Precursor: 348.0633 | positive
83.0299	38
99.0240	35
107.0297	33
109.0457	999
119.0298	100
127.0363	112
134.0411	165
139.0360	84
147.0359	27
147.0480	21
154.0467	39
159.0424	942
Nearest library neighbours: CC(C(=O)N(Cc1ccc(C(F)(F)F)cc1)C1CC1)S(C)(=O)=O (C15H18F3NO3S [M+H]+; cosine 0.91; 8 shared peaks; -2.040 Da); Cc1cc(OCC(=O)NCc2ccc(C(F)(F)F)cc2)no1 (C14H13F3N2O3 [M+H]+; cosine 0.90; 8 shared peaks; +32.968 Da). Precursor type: [M+H]+. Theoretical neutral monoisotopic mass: 347.0551. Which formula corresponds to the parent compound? C13H12F3N3O3S. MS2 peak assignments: 159.0424 C8H6F3+, 107.0297 C7H4F+. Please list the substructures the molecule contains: sulfonamide; benzene ring; trifluoromethyl. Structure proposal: O=S(=O)(Cc1ccccc1C(F)(F)F)Nc1noc(C2CC2)n1. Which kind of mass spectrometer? Bruker timsTOF Pro 2. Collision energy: 60 eV.
